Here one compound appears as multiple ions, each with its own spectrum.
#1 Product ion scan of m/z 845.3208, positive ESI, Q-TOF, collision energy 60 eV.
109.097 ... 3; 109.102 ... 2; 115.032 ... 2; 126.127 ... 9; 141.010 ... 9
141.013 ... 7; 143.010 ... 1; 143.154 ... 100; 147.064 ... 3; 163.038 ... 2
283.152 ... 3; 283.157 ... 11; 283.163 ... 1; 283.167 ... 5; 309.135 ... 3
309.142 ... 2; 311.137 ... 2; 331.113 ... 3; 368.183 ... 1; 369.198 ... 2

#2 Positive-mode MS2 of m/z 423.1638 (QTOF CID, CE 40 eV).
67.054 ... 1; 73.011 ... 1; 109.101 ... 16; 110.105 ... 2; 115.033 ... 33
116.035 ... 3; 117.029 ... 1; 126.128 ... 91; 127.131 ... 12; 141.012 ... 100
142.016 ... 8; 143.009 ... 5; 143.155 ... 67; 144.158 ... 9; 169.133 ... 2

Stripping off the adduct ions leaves 422.1568 from 845.3208 as [2M+H]+; 422.1565 from 423.1638 as [M+H]+.
FORMULA	C18H26N6O2S2
FRAGMENTS	from the [M+H]+ precursor, 143.155 C8H19N2+, 141.012 C5H5N2OS+, 126.128 C8H16N+, 115.033 C4H7N2S+, 109.101 C8H13+
SMILES	Cc1csc(NC(=O)NCC2CCCC(CNC(=O)Nc3nc(C)cs3)C2)n1
